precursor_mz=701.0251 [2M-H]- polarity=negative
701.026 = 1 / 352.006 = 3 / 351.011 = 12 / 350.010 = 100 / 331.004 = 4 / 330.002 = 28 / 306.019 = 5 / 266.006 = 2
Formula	C11H11F2N3O4S2
Precursor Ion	C22H21F4N6O8S4-
Smiles	Cc1[nH]nc(C(F)F)c1NS(=O)(=O)c1cc(C(=O)O)sc1C
Instrument	Bruker timsTOF Pro 2
Collision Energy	20 eV
Ccs	230.0
